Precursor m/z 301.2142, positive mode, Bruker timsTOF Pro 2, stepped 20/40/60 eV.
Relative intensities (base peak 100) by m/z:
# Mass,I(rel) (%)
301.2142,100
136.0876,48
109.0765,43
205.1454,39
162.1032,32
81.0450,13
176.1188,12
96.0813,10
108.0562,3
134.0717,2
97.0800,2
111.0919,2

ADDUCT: [M+H]+
NEUTRAL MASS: 300.2062
PRECURSOR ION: C16H25N6+
FRAGMENTS: 205.1454 C11H17N4+, 162.1032 C9H12N3+, 136.0876 C7H10N3+, 109.0765 C6H9N2+, 81.0450 C4H5N2+
FORMULA: C16H24N6
RDBE: 8
GROUPS: tertiary amine, piperidine, imidazole
SMILES: CCn1ccnc1CN1CCCC(c2nnc3n2CCC3)C1
NAME: 1-[(1-ethyl-1H-imidazol-2-yl)methyl]-3-{5H,6H,7H-pyrrolo[2,1-c][1,2,4]triazol-3-yl}piperidine
